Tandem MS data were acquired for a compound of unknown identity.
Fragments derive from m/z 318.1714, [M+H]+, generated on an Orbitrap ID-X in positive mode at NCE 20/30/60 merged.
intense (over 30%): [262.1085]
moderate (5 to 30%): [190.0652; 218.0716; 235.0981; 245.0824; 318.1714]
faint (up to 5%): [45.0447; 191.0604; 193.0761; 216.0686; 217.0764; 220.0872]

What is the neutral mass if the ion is [M+H]+? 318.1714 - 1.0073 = 317.1641 Da.
Candidates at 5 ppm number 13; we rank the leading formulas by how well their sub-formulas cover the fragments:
C19H19N5 +0.2 ppm, 100%
C11H20F5N5 +0.7 ppm, 98%
C15H24FNO5 +0.9 ppm, 78%
Chosen: C19H19N5. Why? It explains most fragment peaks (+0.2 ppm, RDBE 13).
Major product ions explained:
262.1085 C15H12N5+, loss of butene (C4H8)
245.0824 C15H9N4+, loss of C4H11N
Candidate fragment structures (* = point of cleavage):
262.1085 *n1nc(-c2cccc3ccccc23)c2c(N)ncnc21
245.0824 *c1ncnc2c1c(-c1cccc3ccccc13)nn2*
The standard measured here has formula C19H19N5 and structure CC(C)(C)n1nc(-c2cccc3ccccc23)c2c(N)ncnc21.
